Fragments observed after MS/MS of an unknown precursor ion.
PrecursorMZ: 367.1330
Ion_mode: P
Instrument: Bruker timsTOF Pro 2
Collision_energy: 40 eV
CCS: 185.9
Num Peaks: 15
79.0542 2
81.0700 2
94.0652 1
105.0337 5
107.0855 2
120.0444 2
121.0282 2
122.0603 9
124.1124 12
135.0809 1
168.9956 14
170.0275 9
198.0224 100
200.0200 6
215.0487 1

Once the [M+H]+ adduct is accounted for, M = 367.1330 - 1.0073 = 366.1257 Da.
Elemental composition C17H22N2O5S (+2.1 ppm, RDBE 8), picked from 110 formulas within 10 ppm.
Explained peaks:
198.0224 C8H8NO3S+, loss of C9H15NO2
170.0275 C7H8NO2S+, loss of C10H15NO3
168.9956 C7H5O3S+, loss of C10H18N2O2
124.1124 C8H14N+, loss of C9H9NO5S
122.0603 C7H8NO+, loss of C10H15NO4S
Annotation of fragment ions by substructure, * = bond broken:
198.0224 *C(=O)c1cccc(S(=O)(=O)NC)c1
170.0275 *c1cccc(S(=O)(=O)NC)c1
168.9956 *C(=O)c1cccc(S(*)(=O)=O)c1
124.1124 *C1CC2CCCCC2N1*
The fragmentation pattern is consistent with C1C2CCCCC2N(C(=O)c2cccc(S(=O)(=O)NC)c2)C1C(=O)O, formula C17H22N2O5S.
